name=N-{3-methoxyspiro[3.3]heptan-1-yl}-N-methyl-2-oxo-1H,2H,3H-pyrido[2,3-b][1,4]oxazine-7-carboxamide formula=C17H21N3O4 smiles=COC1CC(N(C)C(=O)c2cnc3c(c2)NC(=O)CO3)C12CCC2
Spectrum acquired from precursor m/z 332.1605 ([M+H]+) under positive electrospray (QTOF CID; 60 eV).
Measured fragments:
# INTENSE (above 30% of base peak)
121.040, 149.035, 79.029, 177.030, 93.045
# MODERATE (5-30%)
77.038, 91.054
CCS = 185.2
